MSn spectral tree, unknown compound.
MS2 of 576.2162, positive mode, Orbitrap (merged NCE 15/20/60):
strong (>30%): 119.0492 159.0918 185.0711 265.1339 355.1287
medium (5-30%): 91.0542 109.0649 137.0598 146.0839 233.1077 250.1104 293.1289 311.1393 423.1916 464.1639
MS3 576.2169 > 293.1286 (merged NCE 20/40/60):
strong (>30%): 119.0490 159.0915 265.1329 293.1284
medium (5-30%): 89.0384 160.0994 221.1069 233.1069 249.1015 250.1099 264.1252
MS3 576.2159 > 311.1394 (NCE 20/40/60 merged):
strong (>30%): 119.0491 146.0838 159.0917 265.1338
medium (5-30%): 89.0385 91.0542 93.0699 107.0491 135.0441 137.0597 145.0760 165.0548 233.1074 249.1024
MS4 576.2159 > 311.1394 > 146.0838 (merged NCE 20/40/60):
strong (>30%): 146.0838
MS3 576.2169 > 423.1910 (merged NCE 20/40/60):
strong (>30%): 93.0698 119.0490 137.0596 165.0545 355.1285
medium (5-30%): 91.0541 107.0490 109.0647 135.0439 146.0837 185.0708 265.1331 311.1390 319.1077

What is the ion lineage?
C31H34N3O6S+ -(C13H17NO4S)-> C18H17N2O2+
C31H34N3O6S+ -(C13H15NO3S)-> C18H19N2O3+ -(C9H9O3)-> C9H10N2+
adduct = [M+H]+
formula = C31H33N3O6S
name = zafirlukast
smiles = COc1cc(C(=O)NS(=O)(=O)c2ccccc2C)ccc1Cc1cn(C)c2ccc(NC(=O)OC3CCCC3)cc12
